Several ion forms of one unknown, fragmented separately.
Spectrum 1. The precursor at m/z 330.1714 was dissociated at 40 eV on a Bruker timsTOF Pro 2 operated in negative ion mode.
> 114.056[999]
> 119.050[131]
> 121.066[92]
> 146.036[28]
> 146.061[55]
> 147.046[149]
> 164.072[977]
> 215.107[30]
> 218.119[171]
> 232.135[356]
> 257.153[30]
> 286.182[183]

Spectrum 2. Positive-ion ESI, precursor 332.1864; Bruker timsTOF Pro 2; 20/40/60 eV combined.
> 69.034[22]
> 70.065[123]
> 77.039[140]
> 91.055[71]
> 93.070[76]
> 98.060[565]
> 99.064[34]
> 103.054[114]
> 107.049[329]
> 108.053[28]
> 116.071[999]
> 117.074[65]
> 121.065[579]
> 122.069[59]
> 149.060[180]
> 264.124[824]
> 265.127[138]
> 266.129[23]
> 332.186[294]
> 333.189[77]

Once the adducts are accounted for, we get 331.1787 from 330.1714 as [M-H]-; 331.1791 from 332.1864 as [M+H]+.
Which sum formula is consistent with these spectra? C19H25NO4. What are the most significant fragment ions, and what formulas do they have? from the [M-H]- precursor, 286.182 C18H24NO2-; 232.135 C14H18NO2-; 218.119 C13H16NO2-; 164.072 C9H10NO2-; 114.056 C5H8NO2-. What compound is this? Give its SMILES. O=C(O)C1CCN(C(=O)CCc2cccc(OC3CCCC3)c2)C1.
